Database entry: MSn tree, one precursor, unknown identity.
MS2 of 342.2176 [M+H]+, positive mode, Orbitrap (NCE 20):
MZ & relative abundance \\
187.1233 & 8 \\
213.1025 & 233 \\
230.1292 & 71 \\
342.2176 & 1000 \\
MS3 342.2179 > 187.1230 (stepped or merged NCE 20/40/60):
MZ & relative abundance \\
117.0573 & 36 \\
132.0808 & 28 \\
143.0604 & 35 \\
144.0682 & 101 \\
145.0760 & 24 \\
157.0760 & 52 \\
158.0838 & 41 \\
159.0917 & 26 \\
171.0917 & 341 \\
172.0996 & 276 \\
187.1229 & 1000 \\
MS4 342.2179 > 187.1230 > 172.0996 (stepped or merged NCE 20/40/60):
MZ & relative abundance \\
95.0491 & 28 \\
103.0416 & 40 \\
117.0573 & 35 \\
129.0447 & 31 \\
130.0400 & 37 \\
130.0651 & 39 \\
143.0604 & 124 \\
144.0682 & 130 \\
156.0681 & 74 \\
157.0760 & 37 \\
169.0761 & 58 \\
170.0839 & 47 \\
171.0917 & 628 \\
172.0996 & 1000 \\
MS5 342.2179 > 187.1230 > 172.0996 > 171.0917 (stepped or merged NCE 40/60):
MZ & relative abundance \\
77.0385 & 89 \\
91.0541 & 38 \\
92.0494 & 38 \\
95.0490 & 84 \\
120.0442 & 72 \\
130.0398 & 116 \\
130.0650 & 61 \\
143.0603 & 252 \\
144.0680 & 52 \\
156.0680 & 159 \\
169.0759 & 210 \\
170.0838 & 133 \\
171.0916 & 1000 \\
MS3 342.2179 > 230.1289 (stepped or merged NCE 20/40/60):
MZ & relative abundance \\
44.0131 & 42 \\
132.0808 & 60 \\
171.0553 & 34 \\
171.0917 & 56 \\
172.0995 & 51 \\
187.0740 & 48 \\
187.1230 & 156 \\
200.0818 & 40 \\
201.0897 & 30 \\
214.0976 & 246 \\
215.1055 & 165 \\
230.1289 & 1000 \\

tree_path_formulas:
C20H28N3O2+ -(C8H13NO2)-> C12H15N2+ -(CH3)-> C11H12N2+ -(H)-> C11H11N2+
C20H28N3O2+ -(C7H12O)-> C13H16N3O+
Question: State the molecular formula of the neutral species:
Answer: C20H27N3O2
Question: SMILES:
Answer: CCc1nc2ccc(C(=O)NC3CCC(CO)CC3)cc2nc1CC
Question: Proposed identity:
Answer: 2,3-diethyl-N-[(1s,4s)-4-(hydroxymethyl)cyclohexyl]quinoxaline-6-carboxamide
